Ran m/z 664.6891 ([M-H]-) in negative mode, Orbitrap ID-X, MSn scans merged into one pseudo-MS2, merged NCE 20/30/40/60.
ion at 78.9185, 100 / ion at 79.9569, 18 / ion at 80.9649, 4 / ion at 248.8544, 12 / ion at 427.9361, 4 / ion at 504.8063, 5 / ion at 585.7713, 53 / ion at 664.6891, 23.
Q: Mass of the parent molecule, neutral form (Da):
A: 665.6982
Q: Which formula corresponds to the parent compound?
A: C19H10Br4O5S
Q: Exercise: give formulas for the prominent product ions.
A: 585.7713 C19H9Br3O5S-; 504.8063 C19H8Br3O2-; 248.8544 C6H3Br2O-; 79.9569 O3S-; 78.9185 Br-
Q: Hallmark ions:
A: 79.9569 = SO3 radical anion; 78.9185 = bromide
Q: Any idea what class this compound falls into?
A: Organoheterocyclic compounds > Benzofurans > Benzofuranones
Q: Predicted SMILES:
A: O=S1(=O)OC(c2cc(Br)c(O)c(Br)c2)(c2cc(Br)c(O)c(Br)c2)c2ccccc21
Q: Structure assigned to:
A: Bromophenol blue
